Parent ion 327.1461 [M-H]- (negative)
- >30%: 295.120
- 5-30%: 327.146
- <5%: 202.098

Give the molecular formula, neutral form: C17H20N4O3. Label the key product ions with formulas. 295.120 C16H15N4O2-. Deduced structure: COc1cc[nH]c(=O)c1C(=O)Nc1cc(C2CC3CCC2C3)[nH]n1. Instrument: Orbitrap ID-X. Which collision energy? NCE 30%.
